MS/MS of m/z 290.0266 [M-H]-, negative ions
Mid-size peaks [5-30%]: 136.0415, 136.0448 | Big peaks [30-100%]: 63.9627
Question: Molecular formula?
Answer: C11H14ClNO4S
Question: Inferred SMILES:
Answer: CC(C)(C)NS(=O)(=O)c1cc(C(=O)O)ccc1Cl
Question: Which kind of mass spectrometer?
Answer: Bruker timsTOF Pro 2
Question: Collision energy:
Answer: 60 eV
Question: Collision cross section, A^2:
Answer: 164.4
